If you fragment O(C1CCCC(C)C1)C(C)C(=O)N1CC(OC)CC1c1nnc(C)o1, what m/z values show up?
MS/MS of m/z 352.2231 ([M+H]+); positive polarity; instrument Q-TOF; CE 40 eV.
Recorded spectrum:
100.0760 (100)
172.0974 (8)
68.0501 (7)
97.1016 (4)
85.0398 (4)
144.1025 (3)
238.1196 (2)
125.0716 (2)
